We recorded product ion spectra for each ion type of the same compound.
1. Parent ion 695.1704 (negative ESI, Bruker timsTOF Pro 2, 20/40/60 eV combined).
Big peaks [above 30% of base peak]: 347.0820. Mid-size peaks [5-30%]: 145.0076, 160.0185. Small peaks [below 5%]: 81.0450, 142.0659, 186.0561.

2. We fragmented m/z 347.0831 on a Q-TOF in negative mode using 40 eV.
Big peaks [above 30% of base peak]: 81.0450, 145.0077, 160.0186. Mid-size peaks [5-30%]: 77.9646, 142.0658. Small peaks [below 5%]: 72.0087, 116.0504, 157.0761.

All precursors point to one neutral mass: 348.0888 from 695.1704 as [2M-H]-; 348.0904 from 347.0831 as [M-H]-.
Which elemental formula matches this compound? C15H16N4O4S. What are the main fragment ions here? from the [M-H]- precursor, 160.0186 C4H6N3O2S-; 145.0077 C4H5N2O2S-; 81.0450 C4H5N2-; 77.9646 NO2S-. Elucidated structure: Cn1nccc1S(=O)(=O)NC(Cc1c[nH]c2ccccc12)C(=O)O.
